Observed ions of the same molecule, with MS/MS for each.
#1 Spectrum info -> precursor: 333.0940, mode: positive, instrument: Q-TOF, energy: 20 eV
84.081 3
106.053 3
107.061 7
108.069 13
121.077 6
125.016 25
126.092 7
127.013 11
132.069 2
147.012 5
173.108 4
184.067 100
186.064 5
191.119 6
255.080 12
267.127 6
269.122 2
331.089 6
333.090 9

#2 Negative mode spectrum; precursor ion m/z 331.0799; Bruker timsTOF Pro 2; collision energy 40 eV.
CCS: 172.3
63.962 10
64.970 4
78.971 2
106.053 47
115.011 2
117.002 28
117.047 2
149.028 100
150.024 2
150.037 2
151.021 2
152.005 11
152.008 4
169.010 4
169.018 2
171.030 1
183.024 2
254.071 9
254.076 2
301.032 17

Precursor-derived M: 332.0867 from 333.0940 as [M+H]+; 332.0872 from 331.0799 as [M-H]-.
1. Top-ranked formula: C13H20N2O4S2
2. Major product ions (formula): from the [M+H]+ precursor, 184.067 C8H12N2OS+; 147.012 C5H7O3S+
3. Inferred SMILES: CS(C)(=O)=Nc1ccccc1NS(=O)(=O)CC1CCCO1
